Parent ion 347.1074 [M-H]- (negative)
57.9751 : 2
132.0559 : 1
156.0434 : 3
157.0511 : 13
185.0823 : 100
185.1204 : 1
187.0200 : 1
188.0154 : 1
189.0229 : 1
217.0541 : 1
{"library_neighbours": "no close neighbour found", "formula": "C18H16N6S", "precursor_ion": "C18H15N6S-", "fragments": "185.0823 C10H9N4-; 157.0511 C8H5N4-; 156.0434 C8H4N4-", "smiles": "CCn1c2ccccc2n2c(SCc3nc4ccccc4[nH]3)nnc12", "name": "1H-benzimidazol-2-ylmethyl 9-ethyl-9H-[1,2,4]triazolo[4,3-a]benzimidazol-3-yl sulfide", "instrument": "Orbitrap ID-X", "collision_energy": "NCE 60%"}
